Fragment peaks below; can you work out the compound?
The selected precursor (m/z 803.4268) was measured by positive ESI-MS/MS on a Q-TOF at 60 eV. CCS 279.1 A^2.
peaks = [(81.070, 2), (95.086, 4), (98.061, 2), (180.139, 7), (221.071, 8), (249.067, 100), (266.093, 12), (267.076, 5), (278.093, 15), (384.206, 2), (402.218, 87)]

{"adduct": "[2M+H]+", "neutral_mass": "401.2103", "precursor_ion": "C50H55N6O4+", "fragments": "402.218 C25H28N3O2+, 278.093 C16H12N3O2+, 266.093 C15H12N3O2+, 249.067 C15H9N2O2+, 221.071 C14H9N2O+", "formula": "C25H27N3O2", "smiles": "O=C(c1nn(-c2ccccc2)c(=O)c2ccccc12)N1CCCC1CC1CCCC1"}
